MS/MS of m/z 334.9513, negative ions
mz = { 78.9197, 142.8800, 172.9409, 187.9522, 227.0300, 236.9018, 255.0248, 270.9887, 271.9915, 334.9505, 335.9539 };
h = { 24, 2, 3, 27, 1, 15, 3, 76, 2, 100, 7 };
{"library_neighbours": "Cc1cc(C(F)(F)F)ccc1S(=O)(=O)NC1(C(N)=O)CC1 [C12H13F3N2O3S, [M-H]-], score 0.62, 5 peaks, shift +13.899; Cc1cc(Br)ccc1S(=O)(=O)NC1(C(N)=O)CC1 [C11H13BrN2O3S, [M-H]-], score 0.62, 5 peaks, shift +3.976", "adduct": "[M-H]-", "formula": "C10H10BrFN2O3S", "fragments": "172.9409 C6H3BrF-; 78.9197 Br-", "smiles": "O=C(N)C1(NS(=O)(=O)c2cc(F)ccc2Br)CC1", "instrument": "Bruker timsTOF Pro 2", "collision_energy": "20 eV", "ccs": "155.7"}
